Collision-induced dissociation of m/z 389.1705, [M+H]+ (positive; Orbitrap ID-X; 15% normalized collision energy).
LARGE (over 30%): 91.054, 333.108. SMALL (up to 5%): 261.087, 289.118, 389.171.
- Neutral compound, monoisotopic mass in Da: 388.1634
- Assigned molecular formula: C20H24N2O6
- What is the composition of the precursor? C20H25N2O6+
- Signature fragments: 91.054 = benzyl/tropylium
- Can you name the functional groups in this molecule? ester; carbamate; benzene ring; pyridine
- Connectivity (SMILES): CCOC(=O)c1c(OCc2ccccc2)c(=O)ccn1NC(=O)OC(C)(C)C
